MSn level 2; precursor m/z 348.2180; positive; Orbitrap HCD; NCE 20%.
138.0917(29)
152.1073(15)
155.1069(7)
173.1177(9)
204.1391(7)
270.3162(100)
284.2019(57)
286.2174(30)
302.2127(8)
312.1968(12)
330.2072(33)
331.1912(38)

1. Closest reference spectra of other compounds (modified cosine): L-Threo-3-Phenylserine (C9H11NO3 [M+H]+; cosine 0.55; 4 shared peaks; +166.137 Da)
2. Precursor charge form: [M+NH4]+
3. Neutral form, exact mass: 330.1831
4. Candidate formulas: C15H29F3O2S (+0.4 ppm), C20H26O4 (+3.2 ppm), C10H24F2N6O4 (+4.4 ppm); 17 CHNOPSFCl formulas within 5 ppm
5. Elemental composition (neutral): C20H26O4
6. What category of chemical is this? Lipids and lipid-like molecules > Prenol lipids > Diterpenoids
7. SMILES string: CC12CCCC(C)(C(=O)O)C1CC(=O)c1cc(C(C)(C)O)ccc12
8. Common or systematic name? 15-Hydroxy-7-oxodehydroabietic acid
